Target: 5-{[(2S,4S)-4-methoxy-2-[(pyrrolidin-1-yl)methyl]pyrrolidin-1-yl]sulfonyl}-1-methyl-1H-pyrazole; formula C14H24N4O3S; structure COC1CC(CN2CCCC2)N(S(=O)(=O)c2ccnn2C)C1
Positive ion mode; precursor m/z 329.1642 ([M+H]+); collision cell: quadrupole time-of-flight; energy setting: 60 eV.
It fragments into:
strong (>30%): 84.0813 [C5H10N+] 98.0605 [C5H8NO+] 145.0073 [C4H5N2O2S+] 97.0401 125.0715 [C6H9N2O+]
medium (5-30%): 110.0969 [C7H12N+] 80.0499 [C5H6N+] 108.0814 [C7H10N+] 128.1075 [C7H14NO+] 113.0840 82.0654 [C5H8N+] 120.0815 [C8H10N+] 136.1125 [C9H14N+] 95.0609 124.1123 [C8H14N+] 121.0817
Collision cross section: 171.5
